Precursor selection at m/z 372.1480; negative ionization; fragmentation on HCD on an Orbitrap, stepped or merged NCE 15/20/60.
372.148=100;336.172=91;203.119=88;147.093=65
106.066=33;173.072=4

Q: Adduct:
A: [M+Cl]-
Q: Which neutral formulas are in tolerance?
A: C10H21F2N9O2 (-0.1 ppm), C12H27N5O4S (+0.7 ppm), C20H23N3O2 (-1.3 ppm), C13H20FN9O (+3.3 ppm), C13H28FN5S2 (+4.7 ppm); 15 CHNOPSFCl formulas within 5 ppm
Q: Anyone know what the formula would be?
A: C20H23N3O2
Q: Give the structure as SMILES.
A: c1c(NC(=O)Nc2cccc(C)c2)ccc2c1N(C(=O)CC)CCC2
